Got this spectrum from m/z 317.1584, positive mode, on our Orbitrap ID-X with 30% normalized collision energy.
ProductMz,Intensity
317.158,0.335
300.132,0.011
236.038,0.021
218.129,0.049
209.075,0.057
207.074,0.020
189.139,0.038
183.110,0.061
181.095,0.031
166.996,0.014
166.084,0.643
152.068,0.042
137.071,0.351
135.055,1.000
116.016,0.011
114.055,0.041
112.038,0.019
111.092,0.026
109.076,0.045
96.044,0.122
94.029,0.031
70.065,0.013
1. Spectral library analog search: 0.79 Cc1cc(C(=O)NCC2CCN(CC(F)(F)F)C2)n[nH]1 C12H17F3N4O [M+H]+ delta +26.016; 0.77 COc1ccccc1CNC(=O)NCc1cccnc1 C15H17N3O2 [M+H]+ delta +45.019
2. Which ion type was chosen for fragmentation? [M+H]+
3. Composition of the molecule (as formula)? C14H19F3N4O
4. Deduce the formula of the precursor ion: C14H20F3N4O+
5. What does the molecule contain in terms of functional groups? amide; tertiary amine; piperidine; pyrimidine; trifluoromethyl
6. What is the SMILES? Cc1ncc(C(=O)NC2CCCN(CC(F)(F)F)C2)c(C)n1
